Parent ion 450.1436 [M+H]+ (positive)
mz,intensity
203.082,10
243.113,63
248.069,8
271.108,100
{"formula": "C22H19F4N3O3", "fragments": "271.108 C15H15N2O3+; 248.069 C11H10F4NO+; 243.113 C14H15N2O2+; 203.082 C11H11N2O2+", "rdbe": "13", "smiles": "COc1ccc(-c2ccc(=O)n(CCCC(=O)Nc3ccc(F)c(C(F)(F)F)c3)n2)cc1", "instrument": "Orbitrap ID-X", "collision_energy": "30% (normalized)"}
